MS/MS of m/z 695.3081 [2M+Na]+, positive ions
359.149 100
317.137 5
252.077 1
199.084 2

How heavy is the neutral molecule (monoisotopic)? 336.1586
Anyone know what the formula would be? C19H20N4O2
Best-matching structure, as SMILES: CC(=O)Nc1ccc(C)cc1NCc1nc(-c2cccc(C)c2)no1
Instrument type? Bruker timsTOF Pro 2
Energy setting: 40 eV
Collision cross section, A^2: 243.4
